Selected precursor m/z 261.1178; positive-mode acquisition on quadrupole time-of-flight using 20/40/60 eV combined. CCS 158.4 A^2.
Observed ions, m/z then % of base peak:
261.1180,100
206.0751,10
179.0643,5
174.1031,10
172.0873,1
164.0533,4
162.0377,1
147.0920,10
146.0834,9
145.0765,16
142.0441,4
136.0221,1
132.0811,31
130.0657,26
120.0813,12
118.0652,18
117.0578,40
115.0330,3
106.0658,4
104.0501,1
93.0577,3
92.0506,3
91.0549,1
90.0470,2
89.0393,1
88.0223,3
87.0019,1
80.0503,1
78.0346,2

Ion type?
[M+H]+
Which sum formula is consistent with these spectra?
C13H16N4S
Tentative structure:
C1(c2ccccn2)CCN(c2nc(CC)ns2)C1
